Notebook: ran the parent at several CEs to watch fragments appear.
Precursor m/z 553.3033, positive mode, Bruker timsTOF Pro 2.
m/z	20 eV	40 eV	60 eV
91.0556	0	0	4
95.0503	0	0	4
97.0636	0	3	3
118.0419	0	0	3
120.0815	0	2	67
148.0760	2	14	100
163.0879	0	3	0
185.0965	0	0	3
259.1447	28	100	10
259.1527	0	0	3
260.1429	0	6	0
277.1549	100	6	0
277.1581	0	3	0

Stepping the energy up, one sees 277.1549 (C15H21N2O3+) lose its lead to 148.0760 (C9H10NO+).
So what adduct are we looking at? [2M+H]+. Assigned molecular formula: C15H20N2O3. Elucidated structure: CNC(=O)c1ccc(CNC(=O)C2CC(C)(O)C2)cc1.
